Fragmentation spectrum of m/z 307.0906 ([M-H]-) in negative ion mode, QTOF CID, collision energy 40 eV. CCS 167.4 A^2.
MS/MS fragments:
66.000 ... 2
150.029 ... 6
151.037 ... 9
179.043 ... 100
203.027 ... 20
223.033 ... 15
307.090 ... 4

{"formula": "C15H14F2N2O3", "groups": "ester, benzene ring, pyrazole, aryl fluoride", "smiles": "O=C(OC1CCOCC1)c1c[nH]nc1-c1c(F)cccc1F", "name": "oxan-4-yl 3-(2,6-difluorophenyl)-1H-pyrazole-4-carboxylate"}
